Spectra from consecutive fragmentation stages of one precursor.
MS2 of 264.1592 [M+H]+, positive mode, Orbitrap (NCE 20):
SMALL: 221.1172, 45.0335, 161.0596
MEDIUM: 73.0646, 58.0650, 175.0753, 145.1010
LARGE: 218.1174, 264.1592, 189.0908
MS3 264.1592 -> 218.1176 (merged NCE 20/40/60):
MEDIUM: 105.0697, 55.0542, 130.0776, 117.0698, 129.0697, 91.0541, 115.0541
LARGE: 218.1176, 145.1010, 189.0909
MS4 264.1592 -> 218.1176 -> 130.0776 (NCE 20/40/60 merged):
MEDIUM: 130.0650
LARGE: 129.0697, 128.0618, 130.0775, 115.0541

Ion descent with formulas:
C15H22NO3+ -(C2H6O)-> C13H16NO2+ -(C3H6NO2)-> C10H10+
Formula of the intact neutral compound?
C15H21NO3
Molecular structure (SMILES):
C(=O)(OC)c1ccc(C2CC(OCC)CCN2)cc1
